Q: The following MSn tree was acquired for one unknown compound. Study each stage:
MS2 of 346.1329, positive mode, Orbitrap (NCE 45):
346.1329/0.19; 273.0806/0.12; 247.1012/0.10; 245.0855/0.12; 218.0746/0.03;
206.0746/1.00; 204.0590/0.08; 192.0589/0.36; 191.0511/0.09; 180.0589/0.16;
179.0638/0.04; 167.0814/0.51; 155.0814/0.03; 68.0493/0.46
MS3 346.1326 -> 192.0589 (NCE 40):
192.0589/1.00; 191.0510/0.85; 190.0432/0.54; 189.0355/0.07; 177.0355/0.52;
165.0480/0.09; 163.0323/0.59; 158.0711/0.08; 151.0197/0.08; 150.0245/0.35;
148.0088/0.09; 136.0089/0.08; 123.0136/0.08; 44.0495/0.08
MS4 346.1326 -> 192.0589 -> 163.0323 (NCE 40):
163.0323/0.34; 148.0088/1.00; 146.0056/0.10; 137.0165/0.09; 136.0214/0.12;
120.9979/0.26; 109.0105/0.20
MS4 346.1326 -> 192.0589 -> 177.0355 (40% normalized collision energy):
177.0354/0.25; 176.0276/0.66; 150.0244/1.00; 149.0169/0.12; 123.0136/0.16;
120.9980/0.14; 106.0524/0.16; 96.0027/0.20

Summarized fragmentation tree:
C16H20N5O2S+ -(C7H10N2O2)-> C9H10N3S+ -(CH3N)-> C8H7N2S+
C16H20N5O2S+ -(C7H10N2O2)-> C9H10N3S+ -(CH3)-> C8H7N3S+
Question: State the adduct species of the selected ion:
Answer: [M+H]+
Question: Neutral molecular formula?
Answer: C16H19N5O2S
Question: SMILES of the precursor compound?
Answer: CCc1cc2c(N3CCN4C(=O)N(CC)C(=O)C4C3)ncnc2s1
